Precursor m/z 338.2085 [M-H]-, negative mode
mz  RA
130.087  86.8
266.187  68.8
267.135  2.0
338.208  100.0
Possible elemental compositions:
C17H29N3O4 (-0.1 ppm), C17H35ClFNS (-1.5 ppm), C18H25N7 (-4.0 ppm); 12 CHNOPSFCl formulas within 5 ppm
Give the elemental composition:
C17H29N3O4
Key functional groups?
carboxylic acid; amide; urea; piperidine; pyrrolidine
Give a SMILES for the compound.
CC(C)N(CCC(=O)O)C(=O)C1CCCN(C(=O)N2CCCC2)C1
Which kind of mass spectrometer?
Orbitrap ID-X
Which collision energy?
20% (normalized)
